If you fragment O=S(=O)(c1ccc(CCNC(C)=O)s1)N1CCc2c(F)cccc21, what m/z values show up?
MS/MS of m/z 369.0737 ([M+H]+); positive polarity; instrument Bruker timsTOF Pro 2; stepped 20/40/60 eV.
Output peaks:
mz <- c(109.0456, 126.0379, 136.0564, 137.0642, 152.0513, 156.9783, 168.0482, 200.0182)
intensity <- c(10, 6, 86, 100, 13, 2, 5, 19)
Ion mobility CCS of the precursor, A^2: 172.5
